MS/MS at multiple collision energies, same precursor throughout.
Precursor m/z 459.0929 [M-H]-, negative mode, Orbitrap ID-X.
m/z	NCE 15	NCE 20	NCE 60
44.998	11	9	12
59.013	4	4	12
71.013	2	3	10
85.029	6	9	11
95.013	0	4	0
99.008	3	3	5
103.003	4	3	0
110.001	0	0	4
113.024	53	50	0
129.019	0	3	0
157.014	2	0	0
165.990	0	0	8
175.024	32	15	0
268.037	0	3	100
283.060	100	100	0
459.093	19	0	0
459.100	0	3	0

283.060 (C16H11O5-) rules the low-energy spectrum, and 268.037 (C15H8O5-) rules the high-energy one.
1. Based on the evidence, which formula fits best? C22H20O11
2. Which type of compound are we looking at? Flavonoid glycosides
3. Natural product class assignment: Shikimates and Phenylpropanoids > Flavonoids
4. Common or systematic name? oroxylin A glucuronide
5. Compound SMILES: COc1c(OC2OC(C(=O)O)C(O)C(O)C2O)cc2oc(-c3ccccc3)cc(=O)c2c1O
